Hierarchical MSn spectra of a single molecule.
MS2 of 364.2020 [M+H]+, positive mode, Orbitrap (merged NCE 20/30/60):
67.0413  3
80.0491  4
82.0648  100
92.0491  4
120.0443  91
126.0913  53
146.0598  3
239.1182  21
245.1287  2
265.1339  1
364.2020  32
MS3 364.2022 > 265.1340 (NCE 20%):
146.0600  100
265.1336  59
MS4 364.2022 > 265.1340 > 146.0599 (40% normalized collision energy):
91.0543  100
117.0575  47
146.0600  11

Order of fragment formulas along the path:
C22H26N3O2+ -(C5H9NO)-> C17H17N2O+ -(C8H9N)-> C9H8NO+
Formula	C22H25N3O2
Smiles	O=C(CCC1CCNC1)Nc1ccc(C(=O)N2CCc3ccccc32)cc1
